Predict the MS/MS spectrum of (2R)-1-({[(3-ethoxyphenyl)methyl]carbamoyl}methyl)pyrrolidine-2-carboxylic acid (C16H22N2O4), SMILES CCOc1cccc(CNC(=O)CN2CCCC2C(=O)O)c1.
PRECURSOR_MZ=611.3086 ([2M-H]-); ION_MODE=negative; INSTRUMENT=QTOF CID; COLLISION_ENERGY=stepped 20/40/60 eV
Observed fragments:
114.0545 6 C5H8NO2-
126.0549 6 C6H8NO2-
259.1098 10 C14H15N2O3-
261.1616 15 C15H21N2O2-
287.1418 3 C16H19N2O3-
305.1490 100 C16H21N2O4-
